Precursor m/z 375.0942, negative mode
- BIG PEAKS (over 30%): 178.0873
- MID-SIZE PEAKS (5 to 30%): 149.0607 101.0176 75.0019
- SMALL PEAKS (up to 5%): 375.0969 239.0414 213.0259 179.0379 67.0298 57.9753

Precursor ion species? [M-H]-
Determine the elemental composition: C19H21ClN2O2S
Compound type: Organoheterocyclic compounds / Benzazepines
What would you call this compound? TO0A0464
Canonical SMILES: Oc1cc2c(cc1O)CN(C(=S)NCCc1ccc(Cl)cc1)CCC2
Instrument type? Orbitrap ID-X
CE: NCE 30
